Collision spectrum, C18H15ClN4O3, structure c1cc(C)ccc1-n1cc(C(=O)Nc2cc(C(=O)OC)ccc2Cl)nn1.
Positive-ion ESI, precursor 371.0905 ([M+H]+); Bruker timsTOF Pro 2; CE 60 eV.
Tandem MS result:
* [77.0384,37]
* [91.0545,37]
* [103.0544,57]
* [105.0698,9]
* [117.0567,20]
* [128.0492,8]
* [130.0654,100]
* [138.0113,7]
* [158.0598,22]
* [166.0055,10]
* [219.0917,12]
Collision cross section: 188.3
